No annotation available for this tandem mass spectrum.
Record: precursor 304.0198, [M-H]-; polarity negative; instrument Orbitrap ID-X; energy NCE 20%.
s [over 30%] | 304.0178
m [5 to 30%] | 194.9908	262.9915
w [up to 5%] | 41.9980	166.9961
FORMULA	C13H8FN3O3S
SMILES	Cc1nnc2sc(=C(O)c3ccc(F)cc3)c(=O)n2c1=O
